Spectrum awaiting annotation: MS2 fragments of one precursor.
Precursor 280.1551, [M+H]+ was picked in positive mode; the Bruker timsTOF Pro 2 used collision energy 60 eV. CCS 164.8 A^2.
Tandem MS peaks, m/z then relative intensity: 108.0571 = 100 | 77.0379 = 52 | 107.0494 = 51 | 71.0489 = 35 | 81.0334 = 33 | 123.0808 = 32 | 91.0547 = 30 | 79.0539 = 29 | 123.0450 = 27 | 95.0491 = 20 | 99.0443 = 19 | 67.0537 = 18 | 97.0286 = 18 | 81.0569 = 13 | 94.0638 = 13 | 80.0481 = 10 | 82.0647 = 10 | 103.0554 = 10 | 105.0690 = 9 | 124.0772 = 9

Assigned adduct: [M+H]+. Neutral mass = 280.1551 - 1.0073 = 279.1478 Da.
The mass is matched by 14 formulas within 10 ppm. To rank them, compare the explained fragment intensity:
C15H21NO4 +2.7 ppm, 96%
C13H18FN5O -6.1 ppm, 88%
C15H22ClN3 -8.6 ppm, 76%
C15H21NO4 accounts for m/z 123.0450 as C7H7O2+, something the runner-up C13H18FN5O cannot do.
Top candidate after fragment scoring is C15H21NO4 at +2.7 ppm with RDBE 6.
Explained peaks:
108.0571 C7H8O+, loss of C8H14NO3
107.0494 C7H7O+, loss of C8H15NO3
81.0334 C5H5O+, loss of C10H17NO3
77.0379 C6H5+, loss of C9H17NO4
71.0489 C4H7O+, loss of C11H15NO3
Cleaved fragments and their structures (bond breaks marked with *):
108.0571 *C(*)c1ccc(CC)o1
107.0494 *C(*)c1ccc(CC)o1
We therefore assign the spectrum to CCc1ccc(C2COCCN2CC2CC2C(=O)O)o1, a compound of formula C15H21NO4.
